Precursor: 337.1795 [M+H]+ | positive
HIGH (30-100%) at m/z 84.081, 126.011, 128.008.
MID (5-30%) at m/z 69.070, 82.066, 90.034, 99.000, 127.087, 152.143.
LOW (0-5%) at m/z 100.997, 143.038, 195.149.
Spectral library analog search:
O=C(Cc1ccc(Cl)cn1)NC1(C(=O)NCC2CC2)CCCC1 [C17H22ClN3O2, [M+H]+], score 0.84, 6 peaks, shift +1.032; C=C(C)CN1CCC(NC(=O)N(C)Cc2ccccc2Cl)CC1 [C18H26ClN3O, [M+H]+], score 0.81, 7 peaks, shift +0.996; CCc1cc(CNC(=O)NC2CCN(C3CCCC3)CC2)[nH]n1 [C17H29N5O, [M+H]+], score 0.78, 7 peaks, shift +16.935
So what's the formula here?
C17H25ClN4O
Class-specific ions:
84.081 = tetrahydropyridinium (piperidine type)
Structure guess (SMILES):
O=C(NCc1ccc(Cl)cn1)NC1CCN(C2CCCC2)CC1
Instrument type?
Bruker timsTOF Pro 2
Collision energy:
60 eV
Collision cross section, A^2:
182.5
